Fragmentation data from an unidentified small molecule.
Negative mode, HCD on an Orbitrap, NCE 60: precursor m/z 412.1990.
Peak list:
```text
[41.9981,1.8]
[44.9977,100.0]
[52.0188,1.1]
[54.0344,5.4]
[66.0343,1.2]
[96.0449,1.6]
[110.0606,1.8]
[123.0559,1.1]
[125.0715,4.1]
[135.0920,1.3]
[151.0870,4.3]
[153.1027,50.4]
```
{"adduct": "[M+HCOO]-", "formula": "C20H25N5O2", "smiles": "O=C(NC1CC1)C1CCCN1C(=O)NCc1cnn(Cc2ccccc2)c1"}
